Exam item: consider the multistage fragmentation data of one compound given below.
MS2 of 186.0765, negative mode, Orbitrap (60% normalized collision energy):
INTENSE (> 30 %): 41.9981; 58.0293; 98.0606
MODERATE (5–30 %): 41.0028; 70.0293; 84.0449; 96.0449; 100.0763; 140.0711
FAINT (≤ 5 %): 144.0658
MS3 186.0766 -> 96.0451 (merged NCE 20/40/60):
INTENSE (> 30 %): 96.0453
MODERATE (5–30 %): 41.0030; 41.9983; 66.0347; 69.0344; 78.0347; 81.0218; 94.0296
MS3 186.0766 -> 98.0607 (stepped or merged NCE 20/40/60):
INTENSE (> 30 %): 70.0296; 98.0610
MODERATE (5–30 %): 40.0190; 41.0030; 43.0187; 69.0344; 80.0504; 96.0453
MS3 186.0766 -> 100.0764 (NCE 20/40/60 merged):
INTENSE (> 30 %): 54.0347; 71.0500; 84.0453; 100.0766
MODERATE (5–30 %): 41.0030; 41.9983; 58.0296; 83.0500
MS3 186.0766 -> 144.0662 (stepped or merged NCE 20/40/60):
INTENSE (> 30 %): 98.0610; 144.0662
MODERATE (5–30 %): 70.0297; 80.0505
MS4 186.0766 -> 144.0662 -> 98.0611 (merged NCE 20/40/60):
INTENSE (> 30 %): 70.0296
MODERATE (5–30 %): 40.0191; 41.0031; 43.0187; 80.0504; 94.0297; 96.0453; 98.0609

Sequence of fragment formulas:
C8H12NO4- -(C3H6O3)-> C5H6NO-
C8H12NO4- -(C3H4O3)-> C5H8NO-
C8H12NO4- -(C3H2O3)-> C5H10NO-
C8H12NO4- -(C2H2O)-> C6H10NO3- -(CH2O2)-> C5H8NO-
Adduct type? [M-H]-. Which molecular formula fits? C8H13NO4. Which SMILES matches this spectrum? C1N(C(C)=O)CCCC1(O)C(=O)O.
